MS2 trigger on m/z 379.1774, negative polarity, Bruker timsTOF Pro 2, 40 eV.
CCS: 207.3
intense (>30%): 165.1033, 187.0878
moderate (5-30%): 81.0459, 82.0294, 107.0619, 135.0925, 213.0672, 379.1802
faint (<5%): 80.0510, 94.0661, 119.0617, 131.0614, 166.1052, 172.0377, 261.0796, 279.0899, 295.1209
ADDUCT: [M-H]-
FORMULA: C21H24N4O3
SMILES: Cc1coc(-c2ccc(C)c(NC(=O)c3cnn(C4CCOCC4)c3C)c2)n1
